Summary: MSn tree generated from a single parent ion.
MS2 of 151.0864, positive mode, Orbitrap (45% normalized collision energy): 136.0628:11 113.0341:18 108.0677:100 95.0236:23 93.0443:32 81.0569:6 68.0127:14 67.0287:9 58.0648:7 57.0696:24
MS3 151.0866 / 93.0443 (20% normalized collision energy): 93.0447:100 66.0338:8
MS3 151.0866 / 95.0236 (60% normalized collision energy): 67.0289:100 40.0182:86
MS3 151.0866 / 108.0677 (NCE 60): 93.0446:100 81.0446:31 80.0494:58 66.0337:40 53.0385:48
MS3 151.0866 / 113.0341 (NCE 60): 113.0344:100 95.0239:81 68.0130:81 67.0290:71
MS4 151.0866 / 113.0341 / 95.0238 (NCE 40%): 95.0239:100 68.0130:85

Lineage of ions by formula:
C8H11N2O+, minus C3H6O gives C5H5N2+
C8H11N2O+, minus C4H8 gives C4H3N2O+
C8H11N2O+, minus C2H3O gives C6H8N2+
What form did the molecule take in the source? [M+H-H2O]+. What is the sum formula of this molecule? C8H12N2O2. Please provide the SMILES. CC(C)(C)c1[nH]cnc1C(=O)O.
